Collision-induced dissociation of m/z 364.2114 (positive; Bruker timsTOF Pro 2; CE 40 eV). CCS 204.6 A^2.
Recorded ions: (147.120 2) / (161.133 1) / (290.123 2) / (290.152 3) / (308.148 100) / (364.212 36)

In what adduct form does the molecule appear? [M+Na]+
Possible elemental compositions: C11H29ClFN9 (+1.0 ppm), C19H27N5O (+1.8 ppm), C17H32N3O2P (-3.0 ppm), C16H33F2NO2S (+6.4 ppm), C19H32FNOS (+9.7 ppm); 18 CHNOPSFCl formulas within 10 ppm
Based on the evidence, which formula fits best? C19H27N5O
Propose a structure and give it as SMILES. Cc1ccccc1CN1CCN(C(=O)c2ncn(C(C)(C)C)n2)CC1
